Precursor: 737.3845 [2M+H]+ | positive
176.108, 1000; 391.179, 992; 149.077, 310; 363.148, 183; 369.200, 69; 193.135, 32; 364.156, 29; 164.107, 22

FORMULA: C22H25FN2O2
FRAGMENTS: 149.077 C10H10F+
RDBE: 11
SMILES: CC(C)C(=O)Nc1cccc(CNC(=O)C2(c3cccc(F)c3)CCC2)c1
INSTRUMENT: Bruker timsTOF Pro 2
COLLISION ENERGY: 60 eV
CCS: 263.4
